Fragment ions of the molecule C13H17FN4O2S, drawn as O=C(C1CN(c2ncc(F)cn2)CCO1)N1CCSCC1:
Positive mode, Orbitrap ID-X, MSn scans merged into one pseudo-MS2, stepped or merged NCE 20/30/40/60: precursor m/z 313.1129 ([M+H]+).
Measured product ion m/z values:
70.0086 (4), 77.0133 (5), 98.0274 (4), 99.0352 (13), 104.0527 (11), 115.0301 (16), 126.0460 (68), 138.0462 (3), 154.0773 (42), 164.0618 (15), 182.0724 (100), 313.1127 (83)
